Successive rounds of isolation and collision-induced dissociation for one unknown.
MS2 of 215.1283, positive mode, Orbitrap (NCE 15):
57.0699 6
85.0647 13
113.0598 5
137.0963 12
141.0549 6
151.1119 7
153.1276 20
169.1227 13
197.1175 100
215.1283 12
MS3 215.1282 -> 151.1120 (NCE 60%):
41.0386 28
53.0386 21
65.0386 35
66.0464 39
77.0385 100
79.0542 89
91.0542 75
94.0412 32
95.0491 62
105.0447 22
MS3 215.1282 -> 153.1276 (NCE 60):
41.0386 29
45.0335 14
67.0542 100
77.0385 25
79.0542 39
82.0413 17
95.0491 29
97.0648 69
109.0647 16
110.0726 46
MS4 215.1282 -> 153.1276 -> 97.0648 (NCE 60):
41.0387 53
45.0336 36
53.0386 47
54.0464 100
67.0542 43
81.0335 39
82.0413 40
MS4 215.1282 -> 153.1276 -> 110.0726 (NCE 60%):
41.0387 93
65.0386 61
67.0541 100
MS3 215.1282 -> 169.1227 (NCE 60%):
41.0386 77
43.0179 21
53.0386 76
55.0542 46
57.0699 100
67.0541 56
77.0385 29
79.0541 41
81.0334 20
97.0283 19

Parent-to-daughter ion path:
C11H19O4+ -(CH4O3)-> C10H15O+
C11H19O4+ -(CH2O3)-> C10H17O+ -(C4H8)-> C6H9O+
C11H19O4+ -(CH2O3)-> C10H17O+ -(C3H7)-> C7H10O+
C11H19O4+ -(CH2O2)-> C10H17O2+
Q: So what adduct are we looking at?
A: [M+H]+
Q: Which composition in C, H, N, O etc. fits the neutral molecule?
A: C11H18O4
Q: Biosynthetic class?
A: Polyketides > Cyclic polyketides > 2-pyrone derivatives
Q: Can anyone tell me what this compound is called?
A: Pestalotin
Q: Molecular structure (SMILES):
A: CCCCC(O)C1CC(OC)=CC(=O)O1
